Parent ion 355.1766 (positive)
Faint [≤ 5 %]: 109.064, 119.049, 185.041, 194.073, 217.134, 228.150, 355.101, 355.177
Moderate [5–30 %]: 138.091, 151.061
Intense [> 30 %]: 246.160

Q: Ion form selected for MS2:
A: [M+H]+
Q: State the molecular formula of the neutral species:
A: C19H22N4O3
Q: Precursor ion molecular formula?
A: C19H23N4O3+
Q: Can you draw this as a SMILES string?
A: c1(C(=O)Nc2ccc(NC(=O)C3CC34CCNCC4)cc2)cnoc1C
Q: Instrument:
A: Orbitrap ID-X
Q: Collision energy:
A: 20% (normalized)
